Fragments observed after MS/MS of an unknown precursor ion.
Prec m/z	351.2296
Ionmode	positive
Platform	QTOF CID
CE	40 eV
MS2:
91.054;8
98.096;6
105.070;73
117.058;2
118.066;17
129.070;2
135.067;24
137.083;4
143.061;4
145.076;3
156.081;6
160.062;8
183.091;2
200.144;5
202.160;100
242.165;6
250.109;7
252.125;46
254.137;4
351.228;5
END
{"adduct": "[M+H]+", "formula": "C20H26N6", "smiles": "Cc1nnc2ccc(NCc3ccccc3CN3CCCC(C)C3)nn12"}
